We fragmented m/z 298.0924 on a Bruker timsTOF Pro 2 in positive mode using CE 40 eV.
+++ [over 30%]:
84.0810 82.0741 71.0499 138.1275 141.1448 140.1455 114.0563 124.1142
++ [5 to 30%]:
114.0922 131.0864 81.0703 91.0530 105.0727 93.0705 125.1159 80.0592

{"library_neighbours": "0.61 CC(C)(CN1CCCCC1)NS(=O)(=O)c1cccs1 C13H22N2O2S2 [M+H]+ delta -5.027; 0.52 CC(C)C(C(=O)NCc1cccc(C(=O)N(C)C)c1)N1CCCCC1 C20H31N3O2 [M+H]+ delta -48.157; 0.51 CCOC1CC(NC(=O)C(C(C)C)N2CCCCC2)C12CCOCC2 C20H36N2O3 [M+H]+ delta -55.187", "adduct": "[M+H]+", "formula": "C11H17F2NO4S", "fragments": "114.0563 C5H8NO2+, 84.0810 C5H10N+, 71.0499 C4H7O+", "diagnostic_ions": "84.0810 = tetrahydropyridinium (piperidine type)", "groups": "carboxylic acid; sulfonamide; piperidine", "smiles": "O=C(O)C1CCCN(S(=O)(=O)CC2CC(F)(F)C2)C1"}
